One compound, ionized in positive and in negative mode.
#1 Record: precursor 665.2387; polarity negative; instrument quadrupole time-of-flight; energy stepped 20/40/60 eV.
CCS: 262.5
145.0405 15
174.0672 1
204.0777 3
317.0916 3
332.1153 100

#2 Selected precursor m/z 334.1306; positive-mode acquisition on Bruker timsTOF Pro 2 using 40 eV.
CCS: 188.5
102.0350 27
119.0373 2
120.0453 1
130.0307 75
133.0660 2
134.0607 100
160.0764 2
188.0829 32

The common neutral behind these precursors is 333.1230 from 665.2387 as [2M-H]-; 333.1233 from 334.1306 as [M+H]+.
Which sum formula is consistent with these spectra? C18H15N5O2
Fragment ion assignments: from the [2M-H]- precursor, 332.1153 C18H14N5O2-, 145.0405 C8H5N2O-
Deduced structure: COc1ccc(-c2nc(CNC(=O)c3ccc(C#N)cc3)n[nH]2)cc1
Exam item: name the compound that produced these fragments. 4-cyano-N-{[5-(4-methoxyphenyl)-1H-1,2,4-triazol-3-yl]methyl}benzamide
